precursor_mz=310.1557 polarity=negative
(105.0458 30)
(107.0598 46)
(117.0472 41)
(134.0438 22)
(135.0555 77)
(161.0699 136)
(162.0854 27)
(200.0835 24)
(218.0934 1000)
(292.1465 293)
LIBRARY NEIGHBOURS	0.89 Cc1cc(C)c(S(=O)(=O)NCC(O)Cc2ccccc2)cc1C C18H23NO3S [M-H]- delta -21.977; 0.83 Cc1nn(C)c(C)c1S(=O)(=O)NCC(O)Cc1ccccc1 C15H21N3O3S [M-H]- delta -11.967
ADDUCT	[M-H]-
CANDIDATE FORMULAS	C18H21N3O2 (-1.3 ppm), C11H21N9S (-3.5 ppm), C10H22FN5O5 (+8.0 ppm); 24 CHNOPSFCl formulas within 10 ppm
FORMULA	C18H21N3O2
PRECURSOR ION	C18H20N3O2-
NEUTRAL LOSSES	H2O (water) to 292.1465, C7H8 (toluene) to 218.0934
SMILES	C=CCNC(=O)c1ccc(NCC(O)Cc2ccccc2)nc1
NAME	6-[(2-hydroxy-3-phenylpropyl)amino]-N-(prop-2-en-1-yl)pyridine-3-carboxamide
INSTRUMENT	Bruker timsTOF Pro 2
COLLISION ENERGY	20/40/60 eV combined
CCS	185.4
